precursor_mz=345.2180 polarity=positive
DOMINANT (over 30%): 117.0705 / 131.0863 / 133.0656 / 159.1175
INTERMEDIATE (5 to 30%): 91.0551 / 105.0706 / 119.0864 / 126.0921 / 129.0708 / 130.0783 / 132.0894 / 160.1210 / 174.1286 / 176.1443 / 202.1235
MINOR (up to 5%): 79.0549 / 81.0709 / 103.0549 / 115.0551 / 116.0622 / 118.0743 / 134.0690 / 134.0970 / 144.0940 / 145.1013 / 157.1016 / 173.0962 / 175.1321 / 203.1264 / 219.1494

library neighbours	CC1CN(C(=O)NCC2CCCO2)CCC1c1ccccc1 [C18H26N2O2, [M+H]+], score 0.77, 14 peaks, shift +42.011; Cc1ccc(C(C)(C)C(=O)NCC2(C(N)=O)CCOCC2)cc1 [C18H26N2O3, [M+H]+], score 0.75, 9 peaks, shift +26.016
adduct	[M+H]+
candidate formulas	C15H31F3N2OS (-0.6 ppm), C20H28N2O3 (+2.1 ppm), C20H28F4 (-5.8 ppm), C18H27F3N2O (+9.2 ppm), C16H24N8O (+9.9 ppm); 27 CHNOPSFCl formulas within 10 ppm
formula	C20H28N2O3
fragments	202.1235 C13H16NO+; 174.1286 C12H16N+; 159.1175 C12H15+; 131.0863 C10H11+; 117.0705 C9H9+
diagnostic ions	91.0551 = benzyl/tropylium
smiles	CCc1ccc(C2CCN(C(=O)NC3CCC(C(=O)O)CC3)C2)cc1
name	4-{[3-(4-ethylphenyl)pyrrolidine-1-carbonyl]amino}cyclohexane-1-carboxylic acid
instrument	Bruker timsTOF Pro 2
collision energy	40 eV
ccs	193.0
